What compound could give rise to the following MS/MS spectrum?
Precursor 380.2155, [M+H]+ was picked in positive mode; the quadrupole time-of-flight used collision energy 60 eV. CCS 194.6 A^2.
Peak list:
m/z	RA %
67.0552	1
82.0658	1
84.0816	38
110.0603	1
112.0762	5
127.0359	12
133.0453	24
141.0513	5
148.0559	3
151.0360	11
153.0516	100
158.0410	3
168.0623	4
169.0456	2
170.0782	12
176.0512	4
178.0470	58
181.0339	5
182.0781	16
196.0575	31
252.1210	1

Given [M+H]+, one obtains M = 380.2155 - 1.0073 = 379.2082 Da.
45 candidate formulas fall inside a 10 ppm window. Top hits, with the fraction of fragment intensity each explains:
C15H33N5O2S2 +1.7 ppm, 76%
C20H27F2N3O2 +2.9 ppm, 88%
C14H29N5O7 +4.0 ppm, 76%
m/z 133.0453 fits C9H6F+ from C20H27F2N3O2 but has no sub-formula in C14H29N5O7.
Highest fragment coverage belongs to C20H27F2N3O2, which deviates by +2.9 ppm and has RDBE 8.
Peak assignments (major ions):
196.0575 C10H8F2NO+, loss of C10H20N2O
178.0470 C10H6F2N+, loss of C10H22N2O2
153.0516 C9H7F2+, loss of C11H21N3O2
133.0453 C9H6F+, loss of C11H22FN3O2
84.0816 C5H10N+, loss of C15H18F2N2O2; tetrahydropyridinium (piperidine type)
Structural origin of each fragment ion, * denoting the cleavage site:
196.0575 *C(=O)N1CCc2c(F)cc(F)cc2C1
153.0516 *CCc1c(F)cc(F)cc1C*
84.0816 *C1CCCN(*)C1
Structure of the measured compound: 3-(5,7-difluoro-1,2,3,4-tetrahydroisoquinoline-2-carbonyl)-N-(2-methylpropyl)piperidine-1-carboxamide, C20H27F2N3O2, C(NC(=O)N1CCCC(C(=O)N2CCc3c(F)cc(F)cc3C2)C1)C(C)C.
